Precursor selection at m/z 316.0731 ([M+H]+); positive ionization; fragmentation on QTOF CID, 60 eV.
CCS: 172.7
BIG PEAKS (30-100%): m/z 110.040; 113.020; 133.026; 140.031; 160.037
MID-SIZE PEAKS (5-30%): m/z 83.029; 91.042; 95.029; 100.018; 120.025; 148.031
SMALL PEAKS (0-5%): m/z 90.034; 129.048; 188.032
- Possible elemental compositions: C9H15ClF5NO3 (-0.8 ppm), C13H12F3N3OS (+1.6 ppm), C18H9F4N (-4.1 ppm), C11H19Cl2NO5 (+5.7 ppm), C13H10ClN7O (+7.3 ppm); 64 CHNOPSFCl formulas within 10 ppm
- Which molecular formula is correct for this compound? C13H12F3N3OS
- Major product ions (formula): 160.037 C7H5F3N+; 140.031 C7H4F2N+; 120.025 C7H3FN+
- Candidate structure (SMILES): Cc1nc(C(F)(F)F)ccc1C(=O)Nc1nc(C)c(C)s1
